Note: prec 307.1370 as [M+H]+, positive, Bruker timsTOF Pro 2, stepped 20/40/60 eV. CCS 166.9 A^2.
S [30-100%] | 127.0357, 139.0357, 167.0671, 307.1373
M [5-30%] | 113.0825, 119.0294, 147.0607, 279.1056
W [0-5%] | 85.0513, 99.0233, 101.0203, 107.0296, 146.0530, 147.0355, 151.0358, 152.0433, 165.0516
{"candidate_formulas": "C17H20ClFN2 (-0.6 ppm), C15H16F2N4O (+1.7 ppm), C11H21F3O6 (+2.3 ppm), C15H19FN4S (-5.6 ppm), C11H22ClF3N2O2 (-8.1 ppm); 34 CHNOPSFCl formulas within 10 ppm", "formula": "C15H16F2N4O", "fragments": "167.0671 C10H9F2+; 139.0357 C8H5F2+; 127.0357 C7H5F2+", "rdbe": "9", "smiles": "CCn1cnnc1NC(=O)C1(c2ccc(F)cc2F)CCC1", "name": "1-(2,4-difluorophenyl)-N-(4-ethyl-4H-1,2,4-triazol-3-yl)cyclobutane-1-carboxamide"}
